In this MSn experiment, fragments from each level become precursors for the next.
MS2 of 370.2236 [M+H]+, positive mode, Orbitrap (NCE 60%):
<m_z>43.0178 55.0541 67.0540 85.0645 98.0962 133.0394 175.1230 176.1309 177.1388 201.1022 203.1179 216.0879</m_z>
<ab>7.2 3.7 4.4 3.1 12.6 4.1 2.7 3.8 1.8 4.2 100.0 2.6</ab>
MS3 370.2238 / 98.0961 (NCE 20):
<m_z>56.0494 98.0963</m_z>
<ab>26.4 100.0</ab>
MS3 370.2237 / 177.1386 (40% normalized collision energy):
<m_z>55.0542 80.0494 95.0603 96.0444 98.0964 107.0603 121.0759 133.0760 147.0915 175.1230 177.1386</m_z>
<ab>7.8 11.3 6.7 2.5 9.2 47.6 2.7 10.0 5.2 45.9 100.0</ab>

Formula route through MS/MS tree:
C20H28N5O2+, minus C14H16N4O2 gives C6H12N+
C20H28N5O2+, minus C9H11N3O2 gives C11H17N2+
- Best-fit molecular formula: C20H27N5O2
- Give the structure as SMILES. CC1CCN(c2ccc(C(=O)Nc3cnn(CC4CCCO4)c3)cn2)CC1
